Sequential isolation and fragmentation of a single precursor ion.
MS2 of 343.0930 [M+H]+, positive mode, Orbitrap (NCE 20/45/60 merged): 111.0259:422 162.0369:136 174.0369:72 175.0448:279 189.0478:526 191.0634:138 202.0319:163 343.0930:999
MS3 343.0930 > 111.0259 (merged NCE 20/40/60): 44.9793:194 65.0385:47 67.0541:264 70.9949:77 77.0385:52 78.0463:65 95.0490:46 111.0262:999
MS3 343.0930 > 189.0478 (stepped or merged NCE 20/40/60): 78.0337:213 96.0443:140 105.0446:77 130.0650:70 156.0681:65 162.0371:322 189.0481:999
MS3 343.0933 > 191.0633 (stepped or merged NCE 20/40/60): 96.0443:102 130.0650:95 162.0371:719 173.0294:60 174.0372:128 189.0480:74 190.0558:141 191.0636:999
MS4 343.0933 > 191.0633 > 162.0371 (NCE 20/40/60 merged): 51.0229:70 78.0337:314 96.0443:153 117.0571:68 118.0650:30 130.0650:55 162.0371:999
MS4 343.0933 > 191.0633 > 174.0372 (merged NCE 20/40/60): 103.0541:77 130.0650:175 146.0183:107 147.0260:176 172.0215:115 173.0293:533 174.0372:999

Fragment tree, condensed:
C18H19N2OS2+ -(C12H12N2OS)-> C6H7S+
C18H19N2OS2+ -(C8H10OS)-> C10H9N2S+
C18H19N2OS2+ -(C8H8OS)-> C10H11N2S+ -(CH3N)-> C9H8NS+
C18H19N2OS2+ -(C8H8OS)-> C10H11N2S+ -(H3N)-> C10H8NS+
formula	C18H18N2OS2
smiles	Cc1ccsc1CCC(=O)NCc1ccnc(-c2ccsc2)c1
